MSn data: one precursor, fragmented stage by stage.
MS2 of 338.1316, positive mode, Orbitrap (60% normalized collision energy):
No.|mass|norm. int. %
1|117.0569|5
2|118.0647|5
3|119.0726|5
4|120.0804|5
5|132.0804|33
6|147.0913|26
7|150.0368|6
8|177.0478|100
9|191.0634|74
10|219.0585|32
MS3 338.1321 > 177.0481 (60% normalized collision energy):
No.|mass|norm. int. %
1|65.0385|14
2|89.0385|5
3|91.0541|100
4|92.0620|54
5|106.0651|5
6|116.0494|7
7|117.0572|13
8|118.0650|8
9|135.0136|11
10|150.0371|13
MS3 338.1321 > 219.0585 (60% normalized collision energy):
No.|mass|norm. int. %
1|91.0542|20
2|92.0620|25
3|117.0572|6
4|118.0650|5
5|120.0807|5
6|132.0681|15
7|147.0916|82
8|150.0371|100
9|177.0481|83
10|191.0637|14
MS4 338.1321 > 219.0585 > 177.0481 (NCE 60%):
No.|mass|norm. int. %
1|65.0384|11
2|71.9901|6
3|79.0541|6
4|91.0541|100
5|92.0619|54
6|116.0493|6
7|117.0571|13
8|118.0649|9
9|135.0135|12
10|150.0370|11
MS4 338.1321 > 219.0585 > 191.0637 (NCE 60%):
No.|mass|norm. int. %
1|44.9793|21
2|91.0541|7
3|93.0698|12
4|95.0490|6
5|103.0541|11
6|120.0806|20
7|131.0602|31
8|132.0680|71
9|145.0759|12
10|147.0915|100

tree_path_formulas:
C19H20N3OS+ -(C10H11NO)-> C9H9N2S+
C19H20N3OS+ -(C8H9N)-> C11H11N2OS+ -(C2H2O)-> C9H9N2S+
C19H20N3OS+ -(C8H9N)-> C11H11N2OS+ -(CO)-> C10H11N2S+
Adduct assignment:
[M+H]+
Molecular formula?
C19H19N3OS
What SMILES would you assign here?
Cc1cc2nc(SCC(=O)N3CCc4ccccc43)[nH]c2cc1C
